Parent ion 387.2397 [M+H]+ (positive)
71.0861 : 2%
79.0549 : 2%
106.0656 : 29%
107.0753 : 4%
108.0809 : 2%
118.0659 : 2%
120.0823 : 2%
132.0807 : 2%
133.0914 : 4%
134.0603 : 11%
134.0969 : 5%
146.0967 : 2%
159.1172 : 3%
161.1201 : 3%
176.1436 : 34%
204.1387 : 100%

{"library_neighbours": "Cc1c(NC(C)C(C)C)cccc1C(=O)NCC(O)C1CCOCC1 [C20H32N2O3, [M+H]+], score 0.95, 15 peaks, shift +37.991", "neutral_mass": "386.2318", "formula": "C21H30N4O3", "fragments": "204.1387 C13H18NO+; 176.1436 C12H18N+; 159.1172 C12H15+; 134.0969 C9H12N+; 134.0603 C8H8NO+; 107.0753 C7H9N+; 106.0656 C7H8N+", "smiles": "COC1CC(c2nnc(C)o2)N(C(=O)c2cccc(NC(C)C(C)C)c2C)C1", "instrument": "Bruker timsTOF Pro 2", "collision_energy": "40 eV", "ccs": "200.2"}
